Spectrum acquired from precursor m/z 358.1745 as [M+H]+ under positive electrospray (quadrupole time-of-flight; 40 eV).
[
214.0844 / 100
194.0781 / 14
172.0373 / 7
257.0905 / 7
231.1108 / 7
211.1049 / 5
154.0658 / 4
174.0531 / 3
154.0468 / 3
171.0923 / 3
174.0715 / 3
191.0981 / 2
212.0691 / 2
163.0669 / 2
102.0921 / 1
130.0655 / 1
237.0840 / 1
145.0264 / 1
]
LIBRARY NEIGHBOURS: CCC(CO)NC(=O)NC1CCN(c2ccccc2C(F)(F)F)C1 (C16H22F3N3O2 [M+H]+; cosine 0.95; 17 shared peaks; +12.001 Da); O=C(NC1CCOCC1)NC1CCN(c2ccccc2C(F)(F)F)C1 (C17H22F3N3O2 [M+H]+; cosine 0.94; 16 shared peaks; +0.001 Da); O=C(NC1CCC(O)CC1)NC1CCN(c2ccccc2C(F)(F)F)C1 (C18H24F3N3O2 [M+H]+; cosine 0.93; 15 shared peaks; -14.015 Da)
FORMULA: C17H22F3N3O2
SMILES: O=C(NC1CCN(c2ccccc2C(F)(F)F)C1)NC1(CO)CCC1
